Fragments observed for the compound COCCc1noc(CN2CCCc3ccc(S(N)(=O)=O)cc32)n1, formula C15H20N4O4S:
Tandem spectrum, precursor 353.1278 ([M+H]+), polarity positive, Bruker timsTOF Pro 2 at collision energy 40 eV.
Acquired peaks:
117.0576	4
130.0649	4
144.0803	11
145.0894	13
146.0968	4
209.0379	2
225.0695	100
227.0642	2
227.0692	7
CCS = 172.4
